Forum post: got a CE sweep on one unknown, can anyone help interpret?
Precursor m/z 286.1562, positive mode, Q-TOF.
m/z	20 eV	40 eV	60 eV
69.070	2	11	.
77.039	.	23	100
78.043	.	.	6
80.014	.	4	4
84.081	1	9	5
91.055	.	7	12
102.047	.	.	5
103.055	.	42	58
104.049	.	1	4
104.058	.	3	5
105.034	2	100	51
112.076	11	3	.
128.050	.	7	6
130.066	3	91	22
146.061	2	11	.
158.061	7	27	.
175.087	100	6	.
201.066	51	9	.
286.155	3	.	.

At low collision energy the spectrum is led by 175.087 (C10H11N2O+); at high energy, 77.039 (C6H5+) takes over.
{"adduct": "[M+H]+", "fragments": "201.066 C11H9N2O2+, 175.087 C10H11N2O+, 158.061 C10H8NO+, 146.061 C9H8NO+, 130.066 C9H8N+, 112.076 C6H10NO+, 77.039 C6H5+, 69.070 C5H9+", "formula": "C16H19N3O2", "smiles": "CCC1CCN1C(=O)NCc1cc(-c2ccccc2)on1"}
